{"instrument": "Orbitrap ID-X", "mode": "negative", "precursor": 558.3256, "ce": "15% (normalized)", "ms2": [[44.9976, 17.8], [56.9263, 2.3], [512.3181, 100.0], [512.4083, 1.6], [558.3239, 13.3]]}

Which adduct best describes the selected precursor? [M+HCOO]-
What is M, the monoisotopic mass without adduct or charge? 513.3279
What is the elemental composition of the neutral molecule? C29H41F2N5O
Precursor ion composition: C30H42F2N5O3-
Note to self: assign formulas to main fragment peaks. 512.3181 C29H40F2N5O-
Which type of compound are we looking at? Tropane alkaloids
Groups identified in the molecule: amide; tertiary amine; benzene ring; piperidine; pyrrolidine
Putative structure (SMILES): Cc1nnc(C(C)C)n1C1CC2CCC(C1)N2CCC(NC(=O)C1CCC(F)(F)CC1)c1ccccc1
Name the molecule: Maraviroc
